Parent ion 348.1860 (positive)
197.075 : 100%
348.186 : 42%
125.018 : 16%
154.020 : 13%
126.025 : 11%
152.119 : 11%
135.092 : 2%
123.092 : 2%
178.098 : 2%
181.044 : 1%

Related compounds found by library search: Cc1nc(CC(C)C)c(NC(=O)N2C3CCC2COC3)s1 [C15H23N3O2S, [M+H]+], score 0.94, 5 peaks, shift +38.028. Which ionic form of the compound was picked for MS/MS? [M+H]+. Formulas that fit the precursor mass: C17H25N5OS (+2.1 ppm), C12H25F4N5S (+5.9 ppm), C17H22FN5O2 (+8.6 ppm); 35 CHNOPSFCl formulas within 10 ppm. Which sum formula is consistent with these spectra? C17H25N5OS. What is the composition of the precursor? C17H26N5OS+. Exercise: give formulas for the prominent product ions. 197.075 C9H13N2OS+; 152.119 C8H14N3+; 126.025 C5H6N2S+; 125.018 C5H5N2S+. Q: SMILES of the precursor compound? n1(C)cc(C2CCN(C(=O)Nc3sc(C)nc3CC(C)C)C2)cn1. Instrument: Bruker timsTOF Pro 2. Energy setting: stepped 20/40/60 eV. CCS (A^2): 191.6.
